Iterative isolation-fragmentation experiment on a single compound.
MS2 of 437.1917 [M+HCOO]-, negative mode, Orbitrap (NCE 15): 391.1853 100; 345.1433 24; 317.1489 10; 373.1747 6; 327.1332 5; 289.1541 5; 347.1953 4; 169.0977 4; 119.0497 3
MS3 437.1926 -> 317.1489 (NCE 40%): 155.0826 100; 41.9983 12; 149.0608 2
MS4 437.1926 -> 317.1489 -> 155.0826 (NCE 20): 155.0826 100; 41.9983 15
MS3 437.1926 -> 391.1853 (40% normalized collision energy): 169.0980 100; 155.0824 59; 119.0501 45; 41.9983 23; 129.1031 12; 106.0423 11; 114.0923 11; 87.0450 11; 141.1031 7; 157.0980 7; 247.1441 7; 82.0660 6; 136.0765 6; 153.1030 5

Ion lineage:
C21H29N2O8- -(C4H8O4)-> C17H21N2O4- -(C10H10O2)-> C7H11N2O2-
C21H29N2O8- -(CH2O2)-> C20H27N2O6-
Anyone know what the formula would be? C20H28N2O6. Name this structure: JPM-OEt. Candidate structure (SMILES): CCOC(=O)C1OC1C(=O)NC(CC(C)C)C(=O)NCCc1ccc(O)cc1.
